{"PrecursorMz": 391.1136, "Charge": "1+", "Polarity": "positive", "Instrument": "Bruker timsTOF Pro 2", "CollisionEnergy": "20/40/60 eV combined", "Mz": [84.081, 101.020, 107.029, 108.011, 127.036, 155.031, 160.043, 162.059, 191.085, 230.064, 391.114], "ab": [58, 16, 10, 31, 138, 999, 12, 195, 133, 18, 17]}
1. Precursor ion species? [M+H]+
2. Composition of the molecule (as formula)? C16H20F2N2O5S
3. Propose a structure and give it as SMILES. Cc1cc(C(=O)N(CC(=O)O)C2CCN(S(C)(=O)=O)CC2)c(F)cc1F
